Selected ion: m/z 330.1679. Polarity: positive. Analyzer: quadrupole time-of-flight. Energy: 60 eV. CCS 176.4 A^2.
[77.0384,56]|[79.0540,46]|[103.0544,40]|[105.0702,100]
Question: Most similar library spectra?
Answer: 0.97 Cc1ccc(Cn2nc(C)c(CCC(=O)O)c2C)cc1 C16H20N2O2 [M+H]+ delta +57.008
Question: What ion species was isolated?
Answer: [M+H]+
Question: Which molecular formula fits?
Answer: C17H22F3NO2
Question: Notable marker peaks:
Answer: 77.0384 = phenyl
Question: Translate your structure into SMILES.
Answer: O=C(COCCc1ccccc1)NC1CCC(C(F)(F)F)CC1
